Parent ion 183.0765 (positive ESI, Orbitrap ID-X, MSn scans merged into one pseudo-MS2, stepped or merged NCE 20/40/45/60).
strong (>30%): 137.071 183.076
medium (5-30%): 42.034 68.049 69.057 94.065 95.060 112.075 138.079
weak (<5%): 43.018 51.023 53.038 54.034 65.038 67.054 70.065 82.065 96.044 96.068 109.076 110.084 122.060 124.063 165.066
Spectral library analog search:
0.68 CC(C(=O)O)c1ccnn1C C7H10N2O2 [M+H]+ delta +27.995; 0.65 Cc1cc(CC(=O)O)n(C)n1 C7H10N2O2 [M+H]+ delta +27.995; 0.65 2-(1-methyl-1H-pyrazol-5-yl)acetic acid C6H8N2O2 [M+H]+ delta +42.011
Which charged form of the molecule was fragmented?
[M+H]+
Neutral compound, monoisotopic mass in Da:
182.0691
Formulas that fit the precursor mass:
C8H10N2O3 (+0.4 ppm), C6H12F2N2S (+1.6 ppm)
Assigned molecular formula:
C8H10N2O3
What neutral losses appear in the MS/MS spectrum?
CH2O2 (formic acid (or H2O + CO)) to 137.071
Canonical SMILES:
Cc1nc(=O)[nH]c(C)c1CC(=O)O
